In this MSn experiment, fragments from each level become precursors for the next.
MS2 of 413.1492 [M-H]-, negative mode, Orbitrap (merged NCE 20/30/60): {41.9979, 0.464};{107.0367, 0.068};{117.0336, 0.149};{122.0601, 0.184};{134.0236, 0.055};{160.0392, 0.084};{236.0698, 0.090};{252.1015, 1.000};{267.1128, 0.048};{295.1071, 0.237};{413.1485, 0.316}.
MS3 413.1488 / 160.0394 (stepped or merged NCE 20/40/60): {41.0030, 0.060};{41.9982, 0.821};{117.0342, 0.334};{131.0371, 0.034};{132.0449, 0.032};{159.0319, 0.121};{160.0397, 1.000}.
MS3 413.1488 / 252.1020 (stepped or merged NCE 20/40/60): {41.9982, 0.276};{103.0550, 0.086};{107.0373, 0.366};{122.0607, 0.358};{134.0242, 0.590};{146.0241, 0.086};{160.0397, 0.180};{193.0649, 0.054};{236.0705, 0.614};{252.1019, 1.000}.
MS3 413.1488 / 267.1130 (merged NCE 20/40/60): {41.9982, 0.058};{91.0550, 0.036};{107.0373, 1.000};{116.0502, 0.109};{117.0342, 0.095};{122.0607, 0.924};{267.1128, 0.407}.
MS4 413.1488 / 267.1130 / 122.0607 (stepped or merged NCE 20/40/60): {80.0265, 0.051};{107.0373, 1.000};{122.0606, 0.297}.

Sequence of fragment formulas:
C25H21N2O4-, minus C16H15NO2 gives C9H6NO2-
C25H21N2O4-, minus C9H7NO2 gives C16H14NO2-
C25H21N2O4-, minus C9H6O2 gives C16H15N2O2-, minus C9H7NO gives C7H8NO-
Question: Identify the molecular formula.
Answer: C25H22N2O4
Question: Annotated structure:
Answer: COc1cccc(NC(=O)C(Cc2ccccc2)NC(=O)c2cc3ccccc3o2)c1
Question: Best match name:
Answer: EiM08-08779
